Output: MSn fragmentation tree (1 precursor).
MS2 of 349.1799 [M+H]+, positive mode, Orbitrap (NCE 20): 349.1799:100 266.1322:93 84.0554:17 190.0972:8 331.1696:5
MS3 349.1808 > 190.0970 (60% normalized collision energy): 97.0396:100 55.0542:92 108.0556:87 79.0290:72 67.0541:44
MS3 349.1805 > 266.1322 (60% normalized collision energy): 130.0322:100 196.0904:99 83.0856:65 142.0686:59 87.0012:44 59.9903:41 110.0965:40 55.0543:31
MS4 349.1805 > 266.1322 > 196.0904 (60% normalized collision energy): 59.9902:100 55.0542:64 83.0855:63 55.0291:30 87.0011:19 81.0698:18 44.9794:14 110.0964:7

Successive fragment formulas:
C16H25N6OS+ -(C3H5N3)-> C13H20N3OS+ -(C4H6O)-> C9H14N3S+
Formula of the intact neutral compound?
C16H24N6OS
Proposed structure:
Cn1ncnc1C1(O)CCN(c2nc(C3CCCCC3)ns2)CC1
